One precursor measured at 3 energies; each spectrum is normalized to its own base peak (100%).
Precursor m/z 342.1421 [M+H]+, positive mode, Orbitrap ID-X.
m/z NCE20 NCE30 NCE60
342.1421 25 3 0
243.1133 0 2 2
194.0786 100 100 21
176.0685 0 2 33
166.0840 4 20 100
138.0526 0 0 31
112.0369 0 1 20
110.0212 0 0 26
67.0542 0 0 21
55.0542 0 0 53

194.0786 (C8H11F3NO+) rules the low-energy spectrum, and 166.0840 (C7H11F3N+) rules the high-energy one.
Q: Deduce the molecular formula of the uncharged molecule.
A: C16H18F3N3O2
Q: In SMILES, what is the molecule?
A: C(=O)(C1CCN(CC(F)(F)F)CC1)N1CC(=O)Nc2ccccc21
